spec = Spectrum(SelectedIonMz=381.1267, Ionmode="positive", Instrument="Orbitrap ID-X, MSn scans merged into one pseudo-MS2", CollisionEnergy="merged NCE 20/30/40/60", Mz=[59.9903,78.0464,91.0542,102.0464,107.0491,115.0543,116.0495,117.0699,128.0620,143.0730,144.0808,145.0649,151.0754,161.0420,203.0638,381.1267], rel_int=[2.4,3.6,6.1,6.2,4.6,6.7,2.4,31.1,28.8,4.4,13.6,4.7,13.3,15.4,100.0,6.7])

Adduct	[M+H]+
Formula	C21H20N2O3S
Class	Naphthothiazoles
Smiles	COc1ccc(CC(=O)Nc2nc3c(s2)CCc2ccccc2-3)cc1OC
